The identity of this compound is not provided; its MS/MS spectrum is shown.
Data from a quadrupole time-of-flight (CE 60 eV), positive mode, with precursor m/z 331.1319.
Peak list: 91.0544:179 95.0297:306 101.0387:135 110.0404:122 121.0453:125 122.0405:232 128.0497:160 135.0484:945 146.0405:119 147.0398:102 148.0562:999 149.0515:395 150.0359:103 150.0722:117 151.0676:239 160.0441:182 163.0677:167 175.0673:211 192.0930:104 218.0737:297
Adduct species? [M+H]+
Monoisotopic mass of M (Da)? 330.1241
What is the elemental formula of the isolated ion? C15H16FN6O2+
Fragment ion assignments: 218.0737 C11H9FN3O+, 175.0673 C10H8FN2+, 95.0297 C6H4F+
Formula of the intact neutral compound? C15H15FN6O2
Hydrogen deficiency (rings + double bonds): 11
Candidate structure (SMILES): Cc1nc(CNC(=O)Nc2cc(C)n(-c3cccc(F)c3)n2)no1
Which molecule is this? 3-[1-(3-fluorophenyl)-5-methyl-1H-pyrazol-3-yl]-1-[(5-methyl-1,2,4-oxadiazol-3-yl)methyl]urea
